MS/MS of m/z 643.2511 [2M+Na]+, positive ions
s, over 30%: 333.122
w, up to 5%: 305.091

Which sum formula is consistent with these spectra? C18H18N2O3
Annotated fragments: 333.122 C18H18N2NaO3+
Rings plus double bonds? 11
Suggested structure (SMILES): O=C(Nc1ccc(C2CCC2)cc1)c1ccc2c(n1)OCCO2
Instrument: Bruker timsTOF Pro 2
CE: stepped 20/40/60 eV
Collision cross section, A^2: 261.0
